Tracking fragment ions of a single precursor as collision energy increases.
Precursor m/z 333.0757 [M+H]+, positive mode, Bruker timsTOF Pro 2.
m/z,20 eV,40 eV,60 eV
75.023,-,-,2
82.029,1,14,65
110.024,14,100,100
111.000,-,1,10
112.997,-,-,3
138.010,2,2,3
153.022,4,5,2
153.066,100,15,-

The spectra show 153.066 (C7H9N2O2+) as the strongest signal at low energy, with 110.024 (C5H4NO2+) taking its place at high energy.
FRAGMENTS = 153.066 C7H9N2O2+, 111.000 C6H4Cl+, 110.024 C5H4NO2+, 82.029 C4H4NO+
FORMULA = C15H13ClN4O3
SMILES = Cc1cc(C(=O)NC(C)c2nc(-c3ccc(Cl)cc3)no2)on1
NAME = N-{1-[3-(4-chlorophenyl)-1,2,4-oxadiazol-5-yl]ethyl}-3-methyl-1,2-oxazole-5-carboxamide
